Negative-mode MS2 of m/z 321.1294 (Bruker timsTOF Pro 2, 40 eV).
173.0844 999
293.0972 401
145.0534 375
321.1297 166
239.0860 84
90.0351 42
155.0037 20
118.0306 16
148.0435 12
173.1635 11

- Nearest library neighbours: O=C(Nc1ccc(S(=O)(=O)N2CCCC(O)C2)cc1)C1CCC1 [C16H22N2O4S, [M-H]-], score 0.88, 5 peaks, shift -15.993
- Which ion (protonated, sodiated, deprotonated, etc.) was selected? [M-H]-
- Mass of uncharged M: 322.1351
- Which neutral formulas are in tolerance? C10H21F3N2O6 (+4.7 ppm), C16H22N2O3S (+4.9 ppm), C13H23F5OS (-7.1 ppm), C9H16F6N6 (+8.1 ppm); 43 CHNOPSFCl formulas within 10 ppm
- Give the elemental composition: C16H22N2O3S
- Precursor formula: C16H21N2O3S-
- Assigned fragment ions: 293.0972 C14H17N2O3S-; 239.0860 C11H15N2O2S-; 173.0844 C11H11NO-; 145.0534 C9H7NO-; 90.0351 C6H4N-
- Neutral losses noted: C2H4 (ethylene) to 293.0972
- Does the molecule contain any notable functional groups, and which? amide, sulfonamide, benzene ring, piperidine
- Suggested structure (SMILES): O=C(Nc1cccc(S(=O)(=O)N2CCCCC2)c1)C1CCC1
